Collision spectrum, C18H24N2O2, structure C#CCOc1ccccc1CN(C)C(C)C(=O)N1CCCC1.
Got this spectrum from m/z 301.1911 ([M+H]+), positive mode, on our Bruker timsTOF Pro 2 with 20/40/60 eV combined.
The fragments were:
301.1913 [32], 202.1231 [61], 145.0653 [47], 127.0547 [16], 117.0704 [73], 115.0546 [100], 91.0546 [56], 84.0810 [3]
